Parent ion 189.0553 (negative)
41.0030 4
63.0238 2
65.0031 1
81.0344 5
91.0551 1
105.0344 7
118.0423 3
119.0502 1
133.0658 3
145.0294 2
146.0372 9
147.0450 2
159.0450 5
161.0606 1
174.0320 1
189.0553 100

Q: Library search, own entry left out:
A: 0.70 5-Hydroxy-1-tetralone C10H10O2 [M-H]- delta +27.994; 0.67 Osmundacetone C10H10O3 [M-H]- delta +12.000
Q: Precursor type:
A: [M-H]-
Q: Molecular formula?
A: C11H10O3
Q: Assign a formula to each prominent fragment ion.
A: 159.0450 C10H7O2-; 146.0372 C9H6O2-; 133.0658 C9H9O-
Q: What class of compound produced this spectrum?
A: Isocoumarins and derivatives
Q: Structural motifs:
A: phenol, benzene ring
Q: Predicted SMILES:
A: Cc1cc2c(C)cc(O)cc2c(=O)o1
Q: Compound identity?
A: 7-Hydroxy-3,5-dimethyl-1H-isochromen-1-one
Q: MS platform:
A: Orbitrap ID-X
Q: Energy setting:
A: stepped or merged NCE 20/60
